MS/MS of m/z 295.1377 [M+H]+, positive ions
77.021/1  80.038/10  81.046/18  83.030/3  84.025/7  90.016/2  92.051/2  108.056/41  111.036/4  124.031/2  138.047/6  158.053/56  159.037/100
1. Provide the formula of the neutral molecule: C14H16F2N4O
2. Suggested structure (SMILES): CCN(C(=O)c1cc(C(F)F)n(C)n1)c1ncccc1C
3. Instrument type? Bruker timsTOF Pro 2
4. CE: 60 eV
